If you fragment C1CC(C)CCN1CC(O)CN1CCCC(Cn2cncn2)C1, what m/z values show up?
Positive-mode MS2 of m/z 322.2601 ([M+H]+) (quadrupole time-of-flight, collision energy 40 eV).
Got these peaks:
70.0657 / 0.03
110.0967 / 0.07
112.1123 / 0.68
136.0875 / 0.06
154.1229 / 0.04
156.1386 / 1.00
179.1295 / 0.59
223.1559 / 0.66
CCS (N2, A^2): 175.6
